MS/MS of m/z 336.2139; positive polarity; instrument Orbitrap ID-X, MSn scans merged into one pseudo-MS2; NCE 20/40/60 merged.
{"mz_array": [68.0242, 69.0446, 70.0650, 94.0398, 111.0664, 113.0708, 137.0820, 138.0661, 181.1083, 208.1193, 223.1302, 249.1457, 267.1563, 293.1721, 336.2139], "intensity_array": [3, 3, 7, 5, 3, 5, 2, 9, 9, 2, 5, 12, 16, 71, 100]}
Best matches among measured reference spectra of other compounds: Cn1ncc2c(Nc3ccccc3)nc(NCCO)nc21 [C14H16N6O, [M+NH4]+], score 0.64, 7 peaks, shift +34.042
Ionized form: [M+H]+
Monoisotopic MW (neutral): 335.2070
Candidate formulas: C15H25N7O2 (-1.0 ppm), C17H28F3NO2 (-1.8 ppm), C10H25F4N7O (+2.8 ppm), C14H29N3O6 (+2.9 ppm), C12H26FN7O3 (-4.5 ppm); 9 CHNOPSFCl formulas within 5 ppm
Anyone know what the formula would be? C15H25N7O2
Main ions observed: 293.1721 C13H21N6O2+, 267.1563 C11H19N6O2+, 249.1457 C11H17N6O+
Structure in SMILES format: C1CN(c2nc(N3CCOCC3)nc(N3CCOCC3)n2)CCN1
